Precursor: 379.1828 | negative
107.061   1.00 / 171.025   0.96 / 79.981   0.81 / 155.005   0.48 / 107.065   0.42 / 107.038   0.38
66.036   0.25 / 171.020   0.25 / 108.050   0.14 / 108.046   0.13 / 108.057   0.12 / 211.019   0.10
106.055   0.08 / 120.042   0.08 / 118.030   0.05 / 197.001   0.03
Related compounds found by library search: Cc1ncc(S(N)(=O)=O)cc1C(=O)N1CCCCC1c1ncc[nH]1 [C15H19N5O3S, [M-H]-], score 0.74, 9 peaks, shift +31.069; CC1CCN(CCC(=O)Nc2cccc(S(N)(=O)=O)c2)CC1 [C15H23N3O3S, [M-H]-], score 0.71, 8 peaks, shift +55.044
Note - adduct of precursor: [M-H]-
Composition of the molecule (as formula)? C18H28N4O3S
Annotated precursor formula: C18H27N4O3S-
What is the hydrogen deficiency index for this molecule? 7
Candidate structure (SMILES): NS(=O)(=O)c1cccc(NC(=O)CCN2CCC(N3CCCC3)CC2)c1
Instrument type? Bruker timsTOF Pro 2
Collision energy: 60 eV
Collision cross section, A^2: 201.5
